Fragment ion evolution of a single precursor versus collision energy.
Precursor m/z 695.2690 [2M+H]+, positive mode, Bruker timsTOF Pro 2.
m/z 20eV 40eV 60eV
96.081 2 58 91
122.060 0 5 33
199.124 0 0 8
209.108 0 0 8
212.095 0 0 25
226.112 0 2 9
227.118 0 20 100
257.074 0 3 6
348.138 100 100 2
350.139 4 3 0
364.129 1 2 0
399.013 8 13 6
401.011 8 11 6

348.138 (C17H22N3O3S+) rules the low-energy spectrum, and 227.118 (C14H15N2O+) rules the high-energy one.
{"fragments": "348.138 C17H22N3O3S+; 227.118 C14H15N2O+; 122.060 C7H8NO+; 96.081 C6H10N+", "formula": "C17H21N3O3S", "smiles": "Cc1ccc(NC(=O)c2ccc(C)n2C)cc1S(=O)(=O)NC1CC1", "name": "N-[3-(cyclopropylsulfamoyl)-4-methylphenyl]-1,5-dimethyl-1H-pyrrole-2-carboxamide"}
